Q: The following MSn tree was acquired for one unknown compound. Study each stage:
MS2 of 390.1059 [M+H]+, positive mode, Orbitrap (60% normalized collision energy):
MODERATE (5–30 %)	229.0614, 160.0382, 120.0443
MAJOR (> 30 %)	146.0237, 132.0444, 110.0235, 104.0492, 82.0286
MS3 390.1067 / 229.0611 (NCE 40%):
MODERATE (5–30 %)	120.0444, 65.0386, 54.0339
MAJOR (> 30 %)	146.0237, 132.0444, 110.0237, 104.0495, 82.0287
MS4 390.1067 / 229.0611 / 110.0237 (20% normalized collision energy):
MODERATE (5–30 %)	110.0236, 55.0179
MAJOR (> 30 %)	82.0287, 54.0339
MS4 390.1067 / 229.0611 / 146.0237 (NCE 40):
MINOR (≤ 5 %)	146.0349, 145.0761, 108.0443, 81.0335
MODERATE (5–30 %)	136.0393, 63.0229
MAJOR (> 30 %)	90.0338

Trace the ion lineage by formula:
C19H15F3N3O3+, minus C7H6F3N gives C12H9N2O3+, minus C7H5NO gives C5H4NO2+
C19H15F3N3O3+, minus C7H6F3N gives C12H9N2O3+, minus C4H5NO gives C8H4NO2+
Write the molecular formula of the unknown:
C19H14F3N3O3
Suggested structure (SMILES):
c1cc(NC(=O)c2cccc(NC(=O)c3cc(C)no3)c2)cc(C(F)(F)F)c1
